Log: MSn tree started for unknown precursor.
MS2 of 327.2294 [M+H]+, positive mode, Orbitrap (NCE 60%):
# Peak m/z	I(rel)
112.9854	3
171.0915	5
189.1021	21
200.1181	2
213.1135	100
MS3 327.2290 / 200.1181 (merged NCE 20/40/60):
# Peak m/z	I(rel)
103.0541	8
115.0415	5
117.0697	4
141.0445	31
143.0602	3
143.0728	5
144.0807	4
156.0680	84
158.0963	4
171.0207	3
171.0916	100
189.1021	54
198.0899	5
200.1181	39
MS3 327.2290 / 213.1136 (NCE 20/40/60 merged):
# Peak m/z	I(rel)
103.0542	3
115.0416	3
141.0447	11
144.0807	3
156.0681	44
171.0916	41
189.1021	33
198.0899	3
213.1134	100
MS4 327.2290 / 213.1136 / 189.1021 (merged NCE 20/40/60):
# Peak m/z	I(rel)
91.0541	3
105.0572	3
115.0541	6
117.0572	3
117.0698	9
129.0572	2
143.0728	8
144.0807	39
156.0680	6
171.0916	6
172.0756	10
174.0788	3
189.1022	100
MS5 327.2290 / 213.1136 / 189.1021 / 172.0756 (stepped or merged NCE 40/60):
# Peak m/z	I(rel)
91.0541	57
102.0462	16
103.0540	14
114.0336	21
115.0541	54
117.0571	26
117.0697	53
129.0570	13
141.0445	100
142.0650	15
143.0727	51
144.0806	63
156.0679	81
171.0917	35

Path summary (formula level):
C18H27N6+, minus C6H14N2 gives C12H13N4+
1. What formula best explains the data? C18H26N6
2. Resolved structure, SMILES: CCCCN1CN=C(Nc2nc(C)c3cc(CC)ccc3n2)NC1
